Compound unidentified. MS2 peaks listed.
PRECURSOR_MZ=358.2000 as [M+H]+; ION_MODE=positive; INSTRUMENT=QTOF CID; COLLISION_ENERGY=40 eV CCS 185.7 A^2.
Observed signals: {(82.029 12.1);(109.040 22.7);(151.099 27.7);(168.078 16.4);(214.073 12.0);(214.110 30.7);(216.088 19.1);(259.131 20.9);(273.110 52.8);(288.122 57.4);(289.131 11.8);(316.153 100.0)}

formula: C17H23N7O2
smiles: CC(C)n1cnnc1C1CCN(c2c(C#N)c(=O)n(C)c(=O)n2C)CC1
